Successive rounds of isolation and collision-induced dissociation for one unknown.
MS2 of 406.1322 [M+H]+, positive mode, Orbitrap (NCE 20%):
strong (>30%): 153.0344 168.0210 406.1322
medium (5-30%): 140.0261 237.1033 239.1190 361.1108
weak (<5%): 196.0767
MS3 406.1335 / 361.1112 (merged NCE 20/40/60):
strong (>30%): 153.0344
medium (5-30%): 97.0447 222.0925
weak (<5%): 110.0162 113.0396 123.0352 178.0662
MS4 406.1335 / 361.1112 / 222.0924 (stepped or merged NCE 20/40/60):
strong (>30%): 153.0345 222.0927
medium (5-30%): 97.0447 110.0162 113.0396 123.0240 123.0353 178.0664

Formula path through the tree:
C20H22ClFN3O3+, minus CH3NO gives C19H19ClFN2O2+, minus C7H6ClN gives C12H13FNO2+
Question: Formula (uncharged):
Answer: C20H21ClFN3O3
Question: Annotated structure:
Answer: COc1ccc(F)cc1C(=O)N1CCN(C(C(N)=O)c2ccc(Cl)cc2)CC1
